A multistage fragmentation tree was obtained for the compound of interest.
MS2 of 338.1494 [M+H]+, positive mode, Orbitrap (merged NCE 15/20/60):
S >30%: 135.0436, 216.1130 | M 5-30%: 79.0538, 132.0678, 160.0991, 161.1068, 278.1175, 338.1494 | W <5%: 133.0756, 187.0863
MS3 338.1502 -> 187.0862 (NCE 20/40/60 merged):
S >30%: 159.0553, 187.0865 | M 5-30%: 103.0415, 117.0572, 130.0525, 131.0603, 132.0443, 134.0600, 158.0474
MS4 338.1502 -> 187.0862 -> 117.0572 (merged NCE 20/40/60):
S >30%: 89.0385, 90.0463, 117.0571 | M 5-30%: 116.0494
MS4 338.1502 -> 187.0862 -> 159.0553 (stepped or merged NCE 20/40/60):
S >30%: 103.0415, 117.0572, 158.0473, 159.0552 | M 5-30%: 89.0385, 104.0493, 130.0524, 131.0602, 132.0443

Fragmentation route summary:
C19H20N3O3+ -(C8H9NO2)-> C11H11N2O+ -(C3H4NO)-> C8H7N+
C19H20N3O3+ -(C8H9NO2)-> C11H11N2O+ -(C2H4)-> C9H7N2O+
Give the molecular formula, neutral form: C19H19N3O3. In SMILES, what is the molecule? CCn1cc(NC(=O)NCc2ccc3c(c2)OCO3)c2ccccc21.
